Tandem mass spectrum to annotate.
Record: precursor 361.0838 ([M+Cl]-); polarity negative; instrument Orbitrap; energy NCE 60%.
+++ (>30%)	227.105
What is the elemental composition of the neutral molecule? C14H19ClN4O3. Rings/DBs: 7. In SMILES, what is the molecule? CNC(=O)CC1CN(C(=O)NCc2ncccc2Cl)CC1O.
